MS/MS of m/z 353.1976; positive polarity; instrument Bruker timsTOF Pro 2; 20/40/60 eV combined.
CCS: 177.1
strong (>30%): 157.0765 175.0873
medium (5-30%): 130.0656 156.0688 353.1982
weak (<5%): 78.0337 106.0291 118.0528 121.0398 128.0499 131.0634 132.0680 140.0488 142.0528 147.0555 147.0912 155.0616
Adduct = [M+H]+
Neutral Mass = 352.1899
Precursor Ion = C20H25N4O2+
Fragments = 175.0873 C10H11N2O+; 157.0765 C10H9N2+; 156.0688 C10H8N2+; 147.0555 C8H7N2O+; 130.0656 C9H8N+
Formula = C20H24N4O2
Rdbe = 11
Groups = amide; aniline nitrogen; pyridine; pyrrolidine
Smiles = O=C(c1cccnc1N1CCCC1)N1CCC(OCc2ccncc2)C1
